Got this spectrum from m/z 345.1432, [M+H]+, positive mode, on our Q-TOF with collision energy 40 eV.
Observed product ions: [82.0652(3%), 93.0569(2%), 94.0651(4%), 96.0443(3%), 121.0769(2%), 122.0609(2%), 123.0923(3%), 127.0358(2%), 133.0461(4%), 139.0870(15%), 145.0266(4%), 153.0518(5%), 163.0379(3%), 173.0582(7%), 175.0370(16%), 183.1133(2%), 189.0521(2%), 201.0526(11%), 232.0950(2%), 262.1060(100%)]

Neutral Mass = 344.1348
Formula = C16H19F3N2O3
Rdbe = 7
Smiles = Cc1cc(CN(C)CC(O)COc2ccc(C(F)(F)F)cc2)no1
